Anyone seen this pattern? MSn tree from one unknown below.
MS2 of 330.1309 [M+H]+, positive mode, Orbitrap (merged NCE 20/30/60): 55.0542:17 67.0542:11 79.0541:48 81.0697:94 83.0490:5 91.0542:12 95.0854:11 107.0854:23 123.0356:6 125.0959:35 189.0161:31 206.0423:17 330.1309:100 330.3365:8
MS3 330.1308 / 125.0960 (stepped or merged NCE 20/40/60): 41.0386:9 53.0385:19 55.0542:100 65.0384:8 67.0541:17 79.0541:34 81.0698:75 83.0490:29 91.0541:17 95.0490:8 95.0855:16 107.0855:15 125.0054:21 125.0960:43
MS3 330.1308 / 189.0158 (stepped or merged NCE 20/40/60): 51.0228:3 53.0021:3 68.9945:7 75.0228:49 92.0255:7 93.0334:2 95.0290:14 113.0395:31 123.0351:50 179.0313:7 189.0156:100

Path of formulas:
C16H19F3NO3+, minus C8H6F3NO2 gives C8H13O+
C16H19F3NO3+, minus C8H15NO gives C8H4F3O2+
Suggest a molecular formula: C16H18F3NO3. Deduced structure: O=C(NC1CCC12CCOCC2)c1cccc(OC(F)(F)F)c1.
